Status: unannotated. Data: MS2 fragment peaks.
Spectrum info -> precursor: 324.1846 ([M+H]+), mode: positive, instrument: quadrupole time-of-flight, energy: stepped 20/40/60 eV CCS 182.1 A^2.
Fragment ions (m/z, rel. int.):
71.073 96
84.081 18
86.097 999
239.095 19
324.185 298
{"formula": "C17H26ClN3O", "smiles": "C(=O)(NC1CCN(C)C1c1ccc(Cl)cc1)C(CC)N(C)C"}
